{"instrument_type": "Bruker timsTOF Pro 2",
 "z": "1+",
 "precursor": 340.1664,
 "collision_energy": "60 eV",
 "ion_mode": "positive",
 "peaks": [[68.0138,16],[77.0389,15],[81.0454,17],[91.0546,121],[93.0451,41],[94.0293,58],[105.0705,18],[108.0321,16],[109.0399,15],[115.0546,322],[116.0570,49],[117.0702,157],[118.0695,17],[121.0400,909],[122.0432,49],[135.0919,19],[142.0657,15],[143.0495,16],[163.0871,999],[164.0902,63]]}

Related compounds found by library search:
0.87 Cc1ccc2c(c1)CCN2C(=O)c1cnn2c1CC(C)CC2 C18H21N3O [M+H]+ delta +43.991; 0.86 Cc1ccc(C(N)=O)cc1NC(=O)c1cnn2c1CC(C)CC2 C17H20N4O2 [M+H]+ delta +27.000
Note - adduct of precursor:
[M+H]+
Possible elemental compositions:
C12H27ClN5O2P (+0.1 ppm), C19H21N3O3 (+2.5 ppm), C19H21F4N (-5.6 ppm); 44 CHNOPSFCl formulas within 10 ppm
Formula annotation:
C19H21N3O3
Fragment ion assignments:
163.0871 C9H11N2O+; 121.0400 C6H5N2O+; 115.0546 C9H7+
The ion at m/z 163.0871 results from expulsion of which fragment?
C10H11NO2
RDBE:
11
SMILES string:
c12c(C(=O)N3CCc4c(cccc4C(=O)O)C3)cnn1CCC(C)C2
Name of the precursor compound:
2-{5-methyl-4H,5H,6H,7H-pyrazolo[1,5-a]pyridine-3-carbonyl}-1,2,3,4-tetrahydroisoquinoline-5-carboxylic acid
